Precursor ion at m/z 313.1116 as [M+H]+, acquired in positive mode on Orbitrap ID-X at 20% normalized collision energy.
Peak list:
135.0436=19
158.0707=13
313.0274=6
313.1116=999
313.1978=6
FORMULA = C16H16N4OS
GROUPS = amide, pyridine, thiophene, imidazole
SMILES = Cc1cc(C(=O)NCc2ccc(-n3ccnc3)nc2)sc1C
